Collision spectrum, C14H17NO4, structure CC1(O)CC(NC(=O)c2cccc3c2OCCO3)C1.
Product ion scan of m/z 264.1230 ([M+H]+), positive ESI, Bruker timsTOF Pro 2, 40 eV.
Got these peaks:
163.0397 100 C9H7O3+
107.0134 23 C6H3O2+
135.0450 9 C8H7O2+
107.0502 8 C7H7O+
121.0285 5 C7H5O2+
79.0546 5 C6H7+
77.0388 4 C6H5+
137.0242 2 C7H5O3+
Collision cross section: 158.2
